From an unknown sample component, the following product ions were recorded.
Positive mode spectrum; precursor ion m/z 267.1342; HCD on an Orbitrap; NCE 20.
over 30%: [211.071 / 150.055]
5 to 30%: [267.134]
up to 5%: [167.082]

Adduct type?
[M+H]+
What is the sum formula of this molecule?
C13H18N2O4
Enter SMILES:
CC(C)(C)OC(=O)NC(Cc1ccncc1)C(=O)O
